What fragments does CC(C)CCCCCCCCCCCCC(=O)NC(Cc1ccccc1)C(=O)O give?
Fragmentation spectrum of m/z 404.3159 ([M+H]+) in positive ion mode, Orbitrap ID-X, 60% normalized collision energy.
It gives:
120.0805:100[C8H10N+] 103.0539:7[C8H7+] 57.0697:5[C4H9+] 81.0696:2[C6H9+] 131.0488:2[C9H7O+] 95.0853:2[C7H11+]
